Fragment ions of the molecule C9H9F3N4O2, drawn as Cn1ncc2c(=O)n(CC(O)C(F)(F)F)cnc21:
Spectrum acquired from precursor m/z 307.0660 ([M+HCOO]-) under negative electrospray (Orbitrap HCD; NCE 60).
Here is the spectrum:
44.998 100
149.046 25 C6H5N4O-
163.062 11 C7H7N4O-
148.038 5
68.995 4 CF3-
106.041 2
79.030 2
